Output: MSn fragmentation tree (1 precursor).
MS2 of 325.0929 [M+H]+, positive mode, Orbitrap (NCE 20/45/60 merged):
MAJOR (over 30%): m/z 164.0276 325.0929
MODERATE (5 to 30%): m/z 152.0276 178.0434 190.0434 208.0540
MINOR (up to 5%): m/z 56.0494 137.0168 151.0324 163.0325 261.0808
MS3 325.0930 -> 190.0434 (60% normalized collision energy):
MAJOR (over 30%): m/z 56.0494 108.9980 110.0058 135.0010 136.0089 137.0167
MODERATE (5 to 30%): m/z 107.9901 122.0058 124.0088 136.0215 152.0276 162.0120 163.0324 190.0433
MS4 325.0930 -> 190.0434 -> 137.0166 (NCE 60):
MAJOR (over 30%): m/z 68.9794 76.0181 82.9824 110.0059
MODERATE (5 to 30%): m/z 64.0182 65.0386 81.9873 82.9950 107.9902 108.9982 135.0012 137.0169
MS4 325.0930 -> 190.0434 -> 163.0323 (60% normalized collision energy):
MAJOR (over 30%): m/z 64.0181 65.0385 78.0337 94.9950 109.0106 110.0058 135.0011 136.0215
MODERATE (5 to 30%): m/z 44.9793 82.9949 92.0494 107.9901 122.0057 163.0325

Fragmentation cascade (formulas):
C14H15F2N4OS+ -(C5H7F2NO)-> C9H8N3S+ -(C3H3N)-> C6H5N2S+
C14H15F2N4OS+ -(C5H7F2NO)-> C9H8N3S+ -(CHN)-> C8H7N2S+
{"formula": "C14H14F2N4OS", "smiles": "O=C(NC1CN(c2ncnc3ccsc23)C1)C1CC(F)(F)C1"}
